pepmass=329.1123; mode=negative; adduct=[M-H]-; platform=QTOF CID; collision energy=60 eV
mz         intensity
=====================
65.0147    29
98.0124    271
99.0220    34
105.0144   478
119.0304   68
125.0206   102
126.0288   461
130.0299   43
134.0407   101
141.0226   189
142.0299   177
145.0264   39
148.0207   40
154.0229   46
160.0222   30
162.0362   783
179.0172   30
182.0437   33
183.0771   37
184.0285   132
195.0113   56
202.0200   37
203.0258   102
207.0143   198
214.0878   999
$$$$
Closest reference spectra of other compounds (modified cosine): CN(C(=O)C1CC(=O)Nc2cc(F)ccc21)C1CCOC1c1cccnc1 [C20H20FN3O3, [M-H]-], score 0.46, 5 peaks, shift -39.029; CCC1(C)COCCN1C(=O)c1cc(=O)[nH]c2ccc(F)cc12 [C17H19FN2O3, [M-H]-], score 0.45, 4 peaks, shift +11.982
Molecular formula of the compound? C15H17F3N2O3
Fragment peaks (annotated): 214.0878 C13H12NO2-, 126.0288 C7H4F2-, 125.0206 C7H3F2-, 105.0144 C7H2F-, 98.0124 C3H2N2O2-
Deduced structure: NC(=O)CN(C(=O)c1ccc(F)c(C(F)F)c1)C1CCOCC1
